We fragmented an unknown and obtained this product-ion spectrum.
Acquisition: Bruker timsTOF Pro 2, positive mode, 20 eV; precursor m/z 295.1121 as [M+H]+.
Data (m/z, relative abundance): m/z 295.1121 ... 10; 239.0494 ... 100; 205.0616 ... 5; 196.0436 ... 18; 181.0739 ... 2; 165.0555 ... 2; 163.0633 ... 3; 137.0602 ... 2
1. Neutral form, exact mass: 294.1038
2. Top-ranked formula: C14H18N2O3S
3. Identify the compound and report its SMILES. CCC(C)Sc1nnc(-c2cc(OC)cc(OC)c2)o1
